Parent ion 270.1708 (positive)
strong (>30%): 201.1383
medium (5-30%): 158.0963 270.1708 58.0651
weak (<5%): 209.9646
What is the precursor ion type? [M+H]+. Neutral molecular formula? C15H19N5. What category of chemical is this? Tryptamines and derivatives. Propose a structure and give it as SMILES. CN(C)CCc1c[nH]c2ccc(Cn3cncn3)cc12. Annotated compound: rizatriptan. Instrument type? Orbitrap ID-X. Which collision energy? NCE 15.
